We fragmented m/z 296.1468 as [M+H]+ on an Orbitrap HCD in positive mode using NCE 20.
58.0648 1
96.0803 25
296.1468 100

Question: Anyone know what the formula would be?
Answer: C19H21NS
Question: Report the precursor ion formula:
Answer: C19H22NS+
Question: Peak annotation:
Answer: 96.0803 C6H10N+
Question: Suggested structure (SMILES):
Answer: CN1CCC(=C2c3ccccc3CCc3sccc32)CC1
Question: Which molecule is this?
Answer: Pizotifen
